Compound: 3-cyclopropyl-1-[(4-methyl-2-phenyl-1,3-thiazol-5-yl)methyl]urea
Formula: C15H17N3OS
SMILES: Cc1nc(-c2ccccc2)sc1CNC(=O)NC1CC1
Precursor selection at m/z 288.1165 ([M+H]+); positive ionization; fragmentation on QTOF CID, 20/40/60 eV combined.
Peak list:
288.1173/0.67 | 231.0597/1.00 | 189.0612/0.31 | 188.0536/0.27 | 176.0537/0.07
121.0112/0.05 | 104.0505/0.06 | 85.0113/0.02
